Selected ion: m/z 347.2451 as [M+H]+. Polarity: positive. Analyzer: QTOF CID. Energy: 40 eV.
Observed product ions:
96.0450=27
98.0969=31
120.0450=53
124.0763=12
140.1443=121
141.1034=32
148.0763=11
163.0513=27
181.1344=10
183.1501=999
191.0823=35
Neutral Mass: 346.2369
Fragments: 191.0823 C10H11N2O2+, 183.1501 C10H19N2O+, 141.1034 C7H13N2O+, 140.1443 C9H18N+, 120.0450 C7H6NO+, 98.0969 C6H12N+
Formula: C19H30N4O2
Rdbe: 7
Groups: tertiary amine, urea, pyridine, piperidine, pyrrolidine
Smiles: CCCN1CCC(CNC(=O)N2CCC(Oc3cccnc3)C2)CC1
